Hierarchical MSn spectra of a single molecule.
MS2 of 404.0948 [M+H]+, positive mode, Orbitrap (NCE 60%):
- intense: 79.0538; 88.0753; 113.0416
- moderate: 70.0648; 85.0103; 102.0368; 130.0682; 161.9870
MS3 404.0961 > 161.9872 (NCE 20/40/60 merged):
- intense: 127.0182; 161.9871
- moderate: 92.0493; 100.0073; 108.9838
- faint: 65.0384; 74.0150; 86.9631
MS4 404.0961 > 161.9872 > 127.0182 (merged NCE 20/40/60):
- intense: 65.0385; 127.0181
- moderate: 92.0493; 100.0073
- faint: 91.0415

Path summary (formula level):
C17H24Cl2N3O2S+ -(C11H18N2O2S)-> C6H6Cl2N+ -(Cl)-> C6H6ClN+
Formula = C17H23Cl2N3O2S
Smiles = O=C(NCC1(N2CCOCC2)CCSCC1)Nc1ccc(Cl)c(Cl)c1
